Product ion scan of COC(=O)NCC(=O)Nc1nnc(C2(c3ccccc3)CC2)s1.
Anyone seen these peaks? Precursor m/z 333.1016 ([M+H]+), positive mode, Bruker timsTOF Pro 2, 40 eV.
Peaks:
strong (>30%): 244.0547 218.0755
medium (5-30%): 189.0365 176.0538 149.0425 147.0270 144.0807 143.0733 142.0658 117.0705 115.0550 88.0400
